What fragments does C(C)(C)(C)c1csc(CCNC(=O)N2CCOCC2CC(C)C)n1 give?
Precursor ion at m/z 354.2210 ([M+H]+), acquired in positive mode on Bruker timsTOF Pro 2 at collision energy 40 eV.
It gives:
30-100%: 168.0846 [C9H14NS+], 211.0905 [C10H15N2OS+] | 5-30%: 83.0854 [C6H11+], 88.0394 [C3H6NO2+], 114.0554 [C5H8NO2+], 144.1384 [C8H18NO+], 153.0610 [C8H11NS+], 170.0808, 213.0875 | 0-5%: 155.0762 [C8H13NS+]
Ion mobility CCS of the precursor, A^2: 189.0
